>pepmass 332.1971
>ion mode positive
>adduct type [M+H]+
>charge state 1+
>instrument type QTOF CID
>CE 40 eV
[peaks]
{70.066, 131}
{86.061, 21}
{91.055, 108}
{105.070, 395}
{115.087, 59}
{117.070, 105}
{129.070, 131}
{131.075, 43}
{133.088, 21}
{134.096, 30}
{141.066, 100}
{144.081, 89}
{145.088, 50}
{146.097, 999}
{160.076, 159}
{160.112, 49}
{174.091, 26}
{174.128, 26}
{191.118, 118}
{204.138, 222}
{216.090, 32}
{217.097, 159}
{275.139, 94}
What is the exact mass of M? 331.1896
Give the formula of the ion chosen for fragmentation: C18H26N3O3+
Annotate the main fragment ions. 217.097 C12H13N2O2+, 204.138 C13H18NO+, 191.118 C11H15N2O+, 160.076 C10H10NO+, 146.097 C10H12N+, 129.070 C10H9+, 105.070 C8H9+, 70.066 C4H8N+
The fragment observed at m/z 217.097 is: C12H13N2O2+
Single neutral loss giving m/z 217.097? C6H13NO
Key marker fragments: 91.055 = benzyl/tropylium
Formula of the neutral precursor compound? C18H25N3O3
rdbe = 8
Structural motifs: amide, imide, tertiary amine, urea, benzene ring, morpholine
Assigned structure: CC1COC(c2ccccc2)C(C)N1CC(=O)NC(=O)NC1CC1
